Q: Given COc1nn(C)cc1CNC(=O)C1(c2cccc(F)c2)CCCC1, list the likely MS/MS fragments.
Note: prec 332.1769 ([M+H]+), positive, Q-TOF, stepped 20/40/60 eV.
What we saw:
* 97.077|3
* 98.048|3
* 109.045|11
* 113.072|34
* 125.072|100
* 163.093|7
* 332.178|18
Collision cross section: 174.7
